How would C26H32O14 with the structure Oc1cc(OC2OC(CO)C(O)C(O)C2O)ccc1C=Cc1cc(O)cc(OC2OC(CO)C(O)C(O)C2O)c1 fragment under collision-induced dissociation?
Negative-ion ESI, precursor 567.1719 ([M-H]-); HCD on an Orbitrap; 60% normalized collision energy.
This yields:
157.0657:14 159.0450:22[C10H7O2-] 175.0761:62 181.0657:14[C13H9O-] 185.0241:11[C11H5O3-] 199.0758:58[C13H11O2-] 201.0553:30[C12H9O3-] 225.0552:64[C14H9O3-] 243.0657:100[C14H11O4-]
